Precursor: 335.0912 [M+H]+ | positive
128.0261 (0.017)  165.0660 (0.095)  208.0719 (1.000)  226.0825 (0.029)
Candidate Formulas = C11H16FN4O5P (-0.9 ppm), C15H15ClN4O3 (+2.0 ppm), C10H16Cl2N8O (+4.5 ppm); 50 CHNOPSFCl formulas within 5 ppm
Formula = C15H15ClN4O3
Fragments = 208.0719 C9H10N3O3+, 165.0660 C8H9N2O2+
Smiles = O=C(Nc1ccccc1Cl)N1CCC(c2cc(=O)[nH]c(=O)[nH]2)C1
Instrument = Orbitrap ID-X
Collision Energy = NCE 20%
